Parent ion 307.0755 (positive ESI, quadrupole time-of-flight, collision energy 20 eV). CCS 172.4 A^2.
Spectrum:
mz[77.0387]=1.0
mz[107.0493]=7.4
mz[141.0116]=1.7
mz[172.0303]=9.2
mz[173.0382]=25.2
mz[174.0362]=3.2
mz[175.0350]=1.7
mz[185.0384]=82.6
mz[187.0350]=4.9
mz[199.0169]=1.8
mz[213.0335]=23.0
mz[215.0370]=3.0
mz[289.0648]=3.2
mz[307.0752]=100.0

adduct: [M+H]+
formula: C14H14N2O4S
smiles: c1(C)nc(NC(=O)COc2ccccc2)sc1C(=O)OC
